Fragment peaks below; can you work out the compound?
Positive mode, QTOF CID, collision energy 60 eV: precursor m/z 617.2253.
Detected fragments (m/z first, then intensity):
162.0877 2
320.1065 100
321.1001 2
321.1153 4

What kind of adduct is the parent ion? [2M+Na]+. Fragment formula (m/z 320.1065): C15H17F2NNaO3+. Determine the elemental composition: C15H17F2NO3. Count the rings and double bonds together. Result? 7. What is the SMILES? O=C(COc1ccc(F)cc1F)N1CCC2(CCOC2)C1.
